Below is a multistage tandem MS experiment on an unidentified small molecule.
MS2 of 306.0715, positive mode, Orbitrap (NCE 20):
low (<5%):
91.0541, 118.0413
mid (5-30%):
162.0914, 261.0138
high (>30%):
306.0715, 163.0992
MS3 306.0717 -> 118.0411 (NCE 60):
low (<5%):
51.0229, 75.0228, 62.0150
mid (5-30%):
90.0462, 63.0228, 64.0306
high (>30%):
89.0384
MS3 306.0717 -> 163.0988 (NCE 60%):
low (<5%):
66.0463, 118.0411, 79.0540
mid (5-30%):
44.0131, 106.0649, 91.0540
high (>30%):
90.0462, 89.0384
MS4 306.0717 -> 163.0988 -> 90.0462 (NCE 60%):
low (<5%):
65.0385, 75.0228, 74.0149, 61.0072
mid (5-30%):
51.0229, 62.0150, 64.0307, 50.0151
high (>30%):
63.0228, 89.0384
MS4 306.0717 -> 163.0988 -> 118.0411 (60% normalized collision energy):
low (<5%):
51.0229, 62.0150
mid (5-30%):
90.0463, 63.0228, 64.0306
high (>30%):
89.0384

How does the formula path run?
C16H17ClNOS+ -(C6H4ClS)-> C10H13NO+ -(C3H7NO)-> C7H6+
C16H17ClNOS+ -(C6H4ClS)-> C10H13NO+ -(C2H7N)-> C8H6O+
Ion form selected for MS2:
[M+H]+
Anyone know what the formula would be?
C16H16ClNOS
SMILES:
c1cc(C(=O)NCC)ccc1CSc1ccc(Cl)cc1
